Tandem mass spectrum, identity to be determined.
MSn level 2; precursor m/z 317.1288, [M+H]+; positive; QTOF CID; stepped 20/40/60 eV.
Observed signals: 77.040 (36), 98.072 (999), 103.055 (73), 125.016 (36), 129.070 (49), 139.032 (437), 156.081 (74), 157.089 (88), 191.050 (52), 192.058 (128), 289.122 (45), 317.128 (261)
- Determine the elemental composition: C15H17ClN6
- Give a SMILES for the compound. Cc1nc(C)n(Cc2cn(Cc3ccc(Cl)cc3C)nn2)n1
